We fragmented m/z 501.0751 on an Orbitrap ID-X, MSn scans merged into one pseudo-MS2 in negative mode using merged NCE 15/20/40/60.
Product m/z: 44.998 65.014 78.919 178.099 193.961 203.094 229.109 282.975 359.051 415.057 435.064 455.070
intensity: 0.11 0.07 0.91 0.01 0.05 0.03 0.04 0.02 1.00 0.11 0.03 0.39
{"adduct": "[M+HCOO]-", "neutral_mass": "456.0773", "precursor_ion": "C20H21BrF3N4O3-", "fragments": "455.070 C19H19BrF3N4O-; 359.051 C16H16BrN4O-; 78.919 Br-", "neutral_losses": "CH2O2 (formic acid from the adduct) to 455.070", "diagnostic_ions": "78.919 = bromide", "formula": "C19H20BrF3N4O", "rdbe": "10", "groups": "amide, benzene ring, piperidine, pyrazole, trifluoromethyl, aryl bromide", "smiles": "O=C(c1cc2n(n1)C(C(F)(F)F)CC(c1ccc(Br)cc1)N2)N1CCCCC1"}
